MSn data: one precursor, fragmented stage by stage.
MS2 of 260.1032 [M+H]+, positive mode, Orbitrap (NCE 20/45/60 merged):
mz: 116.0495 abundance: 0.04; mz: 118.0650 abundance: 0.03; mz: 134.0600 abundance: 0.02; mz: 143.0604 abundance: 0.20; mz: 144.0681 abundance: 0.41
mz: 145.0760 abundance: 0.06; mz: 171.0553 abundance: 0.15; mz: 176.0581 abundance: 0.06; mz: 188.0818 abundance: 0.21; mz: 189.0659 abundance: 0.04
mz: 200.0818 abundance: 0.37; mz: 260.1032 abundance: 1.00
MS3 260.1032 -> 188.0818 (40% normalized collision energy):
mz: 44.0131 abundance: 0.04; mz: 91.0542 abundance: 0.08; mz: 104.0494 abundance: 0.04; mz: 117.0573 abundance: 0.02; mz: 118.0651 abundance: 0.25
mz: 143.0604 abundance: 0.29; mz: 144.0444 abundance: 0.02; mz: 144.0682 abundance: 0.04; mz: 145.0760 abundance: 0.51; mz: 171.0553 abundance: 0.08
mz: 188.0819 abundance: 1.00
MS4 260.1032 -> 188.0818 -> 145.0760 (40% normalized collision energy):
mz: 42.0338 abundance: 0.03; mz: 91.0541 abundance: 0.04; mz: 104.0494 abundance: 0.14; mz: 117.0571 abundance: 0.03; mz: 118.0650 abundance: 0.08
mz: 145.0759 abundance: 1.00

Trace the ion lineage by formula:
C13H14N3O3+ -(C3H4O2)-> C10H10N3O+ -(CHNO)-> C9H9N2+
What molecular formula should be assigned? C13H13N3O3. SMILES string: O=C(O)CCNC(=O)c1cccc(-n2ccnc2)c1.
